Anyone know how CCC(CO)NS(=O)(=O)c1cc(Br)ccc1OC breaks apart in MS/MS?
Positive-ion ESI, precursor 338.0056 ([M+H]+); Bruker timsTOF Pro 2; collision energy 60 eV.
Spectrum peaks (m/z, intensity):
strong (>30%): 76.0309 [C6H4+] 78.0466 [C6H6+] 154.9498 [C6H4Br+]
medium (5-30%): 74.0159 75.0232 [C6H3+] 77.0386 [C6H5+] 94.0416 141.9407 [C5H3Br+] 169.9370 [C6H3BrO+] 171.9352 184.9533
weak (<5%): 63.0232 106.0416 [C7H6O+]
